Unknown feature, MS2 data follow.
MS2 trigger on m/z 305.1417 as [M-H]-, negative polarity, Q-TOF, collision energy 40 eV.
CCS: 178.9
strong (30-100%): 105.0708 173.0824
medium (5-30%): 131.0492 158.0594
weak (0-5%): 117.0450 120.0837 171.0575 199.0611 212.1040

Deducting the [M-H]- adduct from the precursor gives 305.1417 + 1.0073 = 306.1490 Da.
Accurate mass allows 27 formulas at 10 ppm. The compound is C18H18N4O (+3.0 ppm, 12 rings plus double bonds).
Consistent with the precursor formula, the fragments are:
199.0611 C10H7N4O-, loss of C8H10
173.0824 C9H9N4-, loss of C9H8O
131.0492 C9H7O-, loss of C9H10N4
120.0837 C8H10N-, loss of C10H7N3O
105.0708 C8H9-, loss of C10H8N4O
Correct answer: Cc1ccccc1CC(=O)Nc1cccc(-c2nncn2C)c1 with formula C18H18N4O
